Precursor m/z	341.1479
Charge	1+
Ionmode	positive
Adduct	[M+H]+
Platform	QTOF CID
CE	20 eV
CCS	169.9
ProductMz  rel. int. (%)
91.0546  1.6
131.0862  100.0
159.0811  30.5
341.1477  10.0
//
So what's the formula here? C17H19F3N2O2. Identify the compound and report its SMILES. Cc1ccccc1C1(C(=O)N2CC(C(N)=O)C(C(F)(F)F)C2)CC1.
